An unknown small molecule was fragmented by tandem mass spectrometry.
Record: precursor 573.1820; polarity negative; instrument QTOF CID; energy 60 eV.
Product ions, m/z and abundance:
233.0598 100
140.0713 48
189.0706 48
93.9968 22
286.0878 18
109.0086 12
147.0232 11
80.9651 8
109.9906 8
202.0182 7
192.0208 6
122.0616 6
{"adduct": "[2M-H]-", "neutral_mass": "287.0940", "formula": "C11H17N3O4S", "rdbe": "5", "groups": "carboxylic acid, nitrile, sulfonamide, pyrrolidine", "smiles": "CC1C2CN(S(=O)(=O)N(C)CCC#N)C1(C(=O)O)C2"}
